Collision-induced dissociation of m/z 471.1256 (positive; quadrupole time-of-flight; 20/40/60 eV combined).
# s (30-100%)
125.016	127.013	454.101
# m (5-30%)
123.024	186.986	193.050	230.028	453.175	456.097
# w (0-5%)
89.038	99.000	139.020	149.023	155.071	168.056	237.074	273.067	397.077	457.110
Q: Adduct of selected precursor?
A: [M+NH4]+
Q: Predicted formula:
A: C20H21ClFN3O4S
Q: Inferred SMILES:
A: CCNS(=O)(=O)c1ccc(F)c(C(=O)N2CCN(Cc3cccc(Cl)c3)C(=O)C2)c1
